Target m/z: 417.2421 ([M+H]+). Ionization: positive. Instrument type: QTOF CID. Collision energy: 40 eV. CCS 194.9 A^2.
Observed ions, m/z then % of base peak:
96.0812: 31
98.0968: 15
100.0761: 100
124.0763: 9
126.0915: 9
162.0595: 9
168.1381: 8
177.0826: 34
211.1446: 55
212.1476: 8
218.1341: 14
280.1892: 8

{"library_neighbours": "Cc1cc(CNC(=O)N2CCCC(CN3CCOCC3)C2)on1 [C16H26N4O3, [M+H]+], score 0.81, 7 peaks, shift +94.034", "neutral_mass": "416.2336", "candidate_formulas": "C18H38FO7P (+2.2 ppm), C12H31F2N10O2P (+2.7 ppm), C21H29FN6O2 (+2.9 ppm), C26H31F3O (+5.1 ppm), C16H32N8O3S (+7.2 ppm); 82 CHNOPSFCl formulas within 10 ppm", "formula": "C21H29FN6O2", "fragments": "211.1446 C11H19N2O2+; 100.0761 C5H10NO+; 96.0812 C6H10N+", "groups": "amide, tertiary amine, benzene ring, piperidine, morpholine, aryl fluoride", "smiles": "c1(C)nnnn1C(Cc1ccc(F)cc1)C(=O)N1CCC(CN2CCOCC2)CC1"}
